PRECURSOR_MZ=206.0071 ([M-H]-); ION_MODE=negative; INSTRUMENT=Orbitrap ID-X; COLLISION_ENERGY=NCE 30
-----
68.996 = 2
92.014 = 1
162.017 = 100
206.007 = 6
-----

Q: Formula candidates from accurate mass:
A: C7H4F3NO3 (+0.2 ppm), C13H5NS (+0.5 ppm), C5H9N3O2S2 (+3.7 ppm)
Q: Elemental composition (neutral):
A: C7H4F3NO3
Q: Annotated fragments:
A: 162.017 C6H3F3NO-
Q: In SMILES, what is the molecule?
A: O=C(O)c1ccc(C(F)(F)F)[nH]c1=O
